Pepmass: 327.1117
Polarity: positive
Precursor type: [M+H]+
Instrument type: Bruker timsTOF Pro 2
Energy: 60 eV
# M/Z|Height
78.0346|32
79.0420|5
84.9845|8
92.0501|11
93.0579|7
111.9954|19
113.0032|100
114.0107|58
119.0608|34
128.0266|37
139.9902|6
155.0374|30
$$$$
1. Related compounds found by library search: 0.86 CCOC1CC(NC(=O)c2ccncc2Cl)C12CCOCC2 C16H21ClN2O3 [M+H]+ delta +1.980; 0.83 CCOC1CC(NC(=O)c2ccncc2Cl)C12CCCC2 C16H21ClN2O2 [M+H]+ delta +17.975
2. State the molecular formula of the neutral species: C15H19ClN2O4
3. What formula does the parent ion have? C15H20ClN2O4+
4. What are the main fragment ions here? 155.0374 C7H8ClN2+, 114.0107 C5H5ClN+, 78.0346 C5H4N+
5. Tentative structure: CCOC1CC(NC(=O)c2ccncc2Cl)(C(=O)O)C1(C)C
